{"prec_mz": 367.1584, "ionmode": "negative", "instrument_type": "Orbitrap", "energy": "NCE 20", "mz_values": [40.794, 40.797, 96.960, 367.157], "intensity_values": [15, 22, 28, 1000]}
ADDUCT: [M-H]-
CANDIDATE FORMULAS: C19H28O5S (-0.2 ppm), C12H22F6N4O2 (+2.7 ppm), C10H22F2N10OS (-2.7 ppm), C20H24N4OS (-3.8 ppm); 36 CHNOPSFCl formulas within 5 ppm
FORMULA: C19H28O5S
CLASS: Sulfated steroids
SMILES: CC12CCC3C(CC=C4CC(OS(=O)(=O)O)CCC43C)C1CCC2=O
NAME: Prasterone sulfate
REPORTED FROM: Homo sapiens
